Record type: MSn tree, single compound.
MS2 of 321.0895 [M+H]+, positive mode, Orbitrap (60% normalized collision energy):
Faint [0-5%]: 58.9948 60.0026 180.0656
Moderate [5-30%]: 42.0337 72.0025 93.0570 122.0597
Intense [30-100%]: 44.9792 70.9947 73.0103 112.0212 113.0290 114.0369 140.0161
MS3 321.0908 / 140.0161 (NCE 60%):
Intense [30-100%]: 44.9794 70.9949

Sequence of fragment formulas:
C15H17N2O4S+, minus C9H11NO3 gives C6H6NOS+
{"formula": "C15H16N2O4S", "smiles": "Cc1nc(C)c(C(=O)Nc2ccc(OCC(=O)O)cc2C)s1"}
